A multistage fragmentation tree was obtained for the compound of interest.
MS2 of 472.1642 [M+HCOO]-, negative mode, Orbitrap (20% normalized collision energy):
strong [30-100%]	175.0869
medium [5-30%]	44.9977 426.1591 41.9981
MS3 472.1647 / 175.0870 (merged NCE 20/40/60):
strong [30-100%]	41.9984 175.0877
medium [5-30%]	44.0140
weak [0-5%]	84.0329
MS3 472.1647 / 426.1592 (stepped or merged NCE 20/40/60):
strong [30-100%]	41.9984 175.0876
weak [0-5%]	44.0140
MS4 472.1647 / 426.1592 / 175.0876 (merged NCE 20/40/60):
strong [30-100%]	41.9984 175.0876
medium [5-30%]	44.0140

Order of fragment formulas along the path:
C24H27ClN3O5-, minus C14H16ClNO4 gives C10H11N2O-
C24H27ClN3O5-, minus CH2O2 gives C23H25ClN3O3-, minus C13H14ClNO2 gives C10H11N2O-
- Which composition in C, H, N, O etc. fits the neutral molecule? C23H26ClN3O3
- Structure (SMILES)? O=C1NCCN(C(=O)NCC2(c3cccc(Cl)c3)CCOCC2)C1c1ccccc1
